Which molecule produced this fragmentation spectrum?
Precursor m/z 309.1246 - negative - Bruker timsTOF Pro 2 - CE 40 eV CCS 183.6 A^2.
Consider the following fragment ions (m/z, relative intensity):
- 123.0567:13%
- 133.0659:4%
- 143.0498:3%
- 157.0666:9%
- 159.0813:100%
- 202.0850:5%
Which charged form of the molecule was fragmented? [M-H]-
Empirical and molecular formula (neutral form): C18H18N2O3
Assigned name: N-[(3-hydroxypyridin-2-yl)methyl]-2,3-dihydrospiro[1-benzopyran-4,1'-cyclopropane]-3'-carboxamide
Enter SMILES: O=C(NCc1ncccc1O)C1CC12CCOc1ccccc12
